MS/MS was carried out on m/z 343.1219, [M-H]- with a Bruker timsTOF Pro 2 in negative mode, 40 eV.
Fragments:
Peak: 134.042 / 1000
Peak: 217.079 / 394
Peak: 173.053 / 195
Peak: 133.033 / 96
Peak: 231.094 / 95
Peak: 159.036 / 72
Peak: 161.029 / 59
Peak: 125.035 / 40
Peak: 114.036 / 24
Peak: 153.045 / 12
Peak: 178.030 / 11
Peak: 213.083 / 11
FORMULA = C17H17FN4O3
SMILES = Cc1noc(C2CN(C(=O)c3cc4c(F)cccc4[nH]3)CC(C)O2)n1
